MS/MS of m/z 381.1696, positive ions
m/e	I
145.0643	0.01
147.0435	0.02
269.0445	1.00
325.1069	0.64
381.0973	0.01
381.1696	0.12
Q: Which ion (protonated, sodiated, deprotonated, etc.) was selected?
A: [M+H]+
Q: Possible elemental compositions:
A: C23H24O5 (-0.1 ppm), C18H27F3O3S (-2.6 ppm), C11H27F3N6OS2 (-4.4 ppm); 49 CHNOPSFCl formulas within 5 ppm
Q: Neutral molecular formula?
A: C23H24O5
Q: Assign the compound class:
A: Organoheterocyclic compounds / Benzopyrans
Q: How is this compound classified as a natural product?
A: Shikimates and Phenylpropanoids; Xanthones; Plant xanthones
Q: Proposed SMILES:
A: CC(C)=CCc1c(O)c(CC=C(C)C)c2oc3c(O)cccc3c(=O)c2c1O
Q: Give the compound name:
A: 8-Desoxygartanin
Q: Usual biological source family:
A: Clusiaceae
Q: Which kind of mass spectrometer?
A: Orbitrap ID-X
Q: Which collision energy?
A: merged NCE 15/20/60
